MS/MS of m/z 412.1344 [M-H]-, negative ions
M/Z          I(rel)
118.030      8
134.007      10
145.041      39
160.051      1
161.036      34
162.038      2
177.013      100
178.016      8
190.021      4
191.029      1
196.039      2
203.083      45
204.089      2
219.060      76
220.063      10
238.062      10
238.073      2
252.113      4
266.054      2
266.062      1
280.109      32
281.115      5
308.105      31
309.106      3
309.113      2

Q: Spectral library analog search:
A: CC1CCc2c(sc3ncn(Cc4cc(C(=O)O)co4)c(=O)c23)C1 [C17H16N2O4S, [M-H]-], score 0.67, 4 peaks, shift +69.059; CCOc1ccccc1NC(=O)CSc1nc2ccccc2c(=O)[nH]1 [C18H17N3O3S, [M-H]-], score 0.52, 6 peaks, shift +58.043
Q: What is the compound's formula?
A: C21H23N3O4S
Q: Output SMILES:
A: CCCn1c(SCC(=O)Nc2ccc(OC)c(OC)c2)nc2ccccc2c1=O
Q: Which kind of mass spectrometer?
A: Bruker timsTOF Pro 2
Q: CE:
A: 60 eV
Q: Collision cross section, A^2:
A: 209.2
